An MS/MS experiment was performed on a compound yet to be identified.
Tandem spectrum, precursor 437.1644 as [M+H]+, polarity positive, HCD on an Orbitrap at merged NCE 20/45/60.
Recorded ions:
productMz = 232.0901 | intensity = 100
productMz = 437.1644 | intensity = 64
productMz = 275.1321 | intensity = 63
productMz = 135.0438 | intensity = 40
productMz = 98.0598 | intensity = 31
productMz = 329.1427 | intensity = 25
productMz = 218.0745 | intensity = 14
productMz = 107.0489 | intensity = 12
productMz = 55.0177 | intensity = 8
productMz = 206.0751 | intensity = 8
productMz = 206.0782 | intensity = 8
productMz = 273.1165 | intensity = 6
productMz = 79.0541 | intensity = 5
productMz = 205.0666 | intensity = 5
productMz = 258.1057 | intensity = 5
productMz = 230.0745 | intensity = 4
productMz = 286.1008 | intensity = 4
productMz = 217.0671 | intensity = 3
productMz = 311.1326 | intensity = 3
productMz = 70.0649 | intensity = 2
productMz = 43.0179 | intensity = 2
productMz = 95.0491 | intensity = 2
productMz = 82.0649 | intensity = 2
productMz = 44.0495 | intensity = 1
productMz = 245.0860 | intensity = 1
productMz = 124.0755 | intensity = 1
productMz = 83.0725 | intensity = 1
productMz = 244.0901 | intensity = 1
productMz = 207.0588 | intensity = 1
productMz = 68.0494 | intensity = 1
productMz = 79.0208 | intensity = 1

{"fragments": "275.1321 C14H19N4S+; 232.0901 C12H14N3S+; 135.0438 C8H7O2+", "formula": "C23H24N4O3S", "rdbe": "14", "smiles": "CCc1csc(-c2ccc(N3CCN(C(=O)C4COc5ccccc5O4)CC3)nc2)n1", "name": "1-(2,3-DIHYDRO-1,4-BENZODIOXINE-2-CARBONYL)-4-[5-(4-ETHYL-1,3-THIAZOL-2-YL)PYRIDIN-2-YL]PIPERAZINE"}
